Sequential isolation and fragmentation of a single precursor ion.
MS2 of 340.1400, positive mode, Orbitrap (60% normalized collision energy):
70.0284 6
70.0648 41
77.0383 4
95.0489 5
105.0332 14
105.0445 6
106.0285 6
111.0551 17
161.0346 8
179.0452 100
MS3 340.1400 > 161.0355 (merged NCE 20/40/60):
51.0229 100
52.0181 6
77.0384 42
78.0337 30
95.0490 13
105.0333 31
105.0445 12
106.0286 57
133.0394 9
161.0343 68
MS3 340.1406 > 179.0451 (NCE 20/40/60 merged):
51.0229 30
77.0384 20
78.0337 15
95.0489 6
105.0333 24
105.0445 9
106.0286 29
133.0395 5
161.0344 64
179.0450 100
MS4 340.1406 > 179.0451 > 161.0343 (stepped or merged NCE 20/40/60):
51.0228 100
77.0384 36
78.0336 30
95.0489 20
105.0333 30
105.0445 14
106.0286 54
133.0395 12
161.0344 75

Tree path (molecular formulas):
C17H18N5O3+ -(C9H13N3O)-> C8H5N2O2+
Ion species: [M+H]+. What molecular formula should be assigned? C17H17N5O3. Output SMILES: Cc1nccc(OC2CCN(C(=O)c3cc(-c4ccco4)[nH]n3)C2)n1.
